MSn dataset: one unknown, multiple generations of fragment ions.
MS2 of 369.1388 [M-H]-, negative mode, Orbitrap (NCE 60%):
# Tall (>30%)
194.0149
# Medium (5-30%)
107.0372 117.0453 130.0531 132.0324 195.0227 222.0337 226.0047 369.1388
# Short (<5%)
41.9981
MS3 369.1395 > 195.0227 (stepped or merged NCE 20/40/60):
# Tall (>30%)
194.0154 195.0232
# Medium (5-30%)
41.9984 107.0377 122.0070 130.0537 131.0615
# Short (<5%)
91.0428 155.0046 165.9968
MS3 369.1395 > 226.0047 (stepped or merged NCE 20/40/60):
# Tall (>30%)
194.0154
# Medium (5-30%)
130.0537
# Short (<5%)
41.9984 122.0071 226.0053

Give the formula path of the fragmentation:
C19H21N4O2S- -(C11H14N2)-> C8H7N2O2S-
- Proposed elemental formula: C19H22N4O2S
- Canonical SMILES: Cc1ccccc1N1CCN(CC2=NS(=O)(=O)c3ccccc3N2)CC1
